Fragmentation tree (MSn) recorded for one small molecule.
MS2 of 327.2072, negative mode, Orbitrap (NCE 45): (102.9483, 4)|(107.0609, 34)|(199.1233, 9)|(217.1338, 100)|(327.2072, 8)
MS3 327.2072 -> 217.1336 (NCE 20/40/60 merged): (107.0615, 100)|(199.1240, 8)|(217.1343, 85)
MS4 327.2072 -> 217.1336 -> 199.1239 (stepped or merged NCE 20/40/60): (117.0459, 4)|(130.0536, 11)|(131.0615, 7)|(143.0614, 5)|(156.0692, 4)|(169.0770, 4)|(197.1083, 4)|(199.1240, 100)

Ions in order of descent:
C20H27N2O2- -(C7H10O)-> C13H17N2O- -(H2O)-> C13H15N2-
- Ionized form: [M-H]-
- What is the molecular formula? C20H28N2O2
- What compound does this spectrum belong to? N-{2-[(cyclohexylcarbonyl)amino]phenyl}cyclohexanecarboxamide
- Propose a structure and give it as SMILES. O=C(Nc1ccccc1NC(=O)C1CCCCC1)C1CCCCC1
